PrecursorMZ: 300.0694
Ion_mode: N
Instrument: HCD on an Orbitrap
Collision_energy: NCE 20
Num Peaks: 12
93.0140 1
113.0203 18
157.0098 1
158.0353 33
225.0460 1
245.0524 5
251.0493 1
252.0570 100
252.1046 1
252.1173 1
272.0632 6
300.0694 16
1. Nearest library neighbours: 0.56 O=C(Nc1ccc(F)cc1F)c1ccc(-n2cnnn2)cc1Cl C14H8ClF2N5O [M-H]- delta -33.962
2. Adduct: [M-H]-
3. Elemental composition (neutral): C14H9F2N5O
4. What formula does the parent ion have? C14H8F2N5O-
5. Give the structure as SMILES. O=C(Nc1ccc(-n2cnnn2)cc1)c1ccc(F)cc1F
